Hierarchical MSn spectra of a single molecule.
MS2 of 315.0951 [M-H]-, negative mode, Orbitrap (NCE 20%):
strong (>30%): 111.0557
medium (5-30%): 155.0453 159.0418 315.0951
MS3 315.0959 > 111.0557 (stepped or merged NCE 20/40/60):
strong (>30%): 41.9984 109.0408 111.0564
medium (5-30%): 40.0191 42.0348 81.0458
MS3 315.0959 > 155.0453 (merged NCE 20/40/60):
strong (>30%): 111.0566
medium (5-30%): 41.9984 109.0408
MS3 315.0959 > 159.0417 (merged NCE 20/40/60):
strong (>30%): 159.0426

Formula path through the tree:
C14H14F3N2O3- -(C9H7F3O2)-> C5H7N2O-
C14H14F3N2O3- -(C8H7F3)-> C6H7N2O3-
C14H14F3N2O3- -(C6H8N2O3)-> C8H6F3-
{"formula": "C14H15F3N2O3", "smiles": "O=C(O)CC1C(=O)NCCN1Cc1ccccc1C(F)(F)F"}
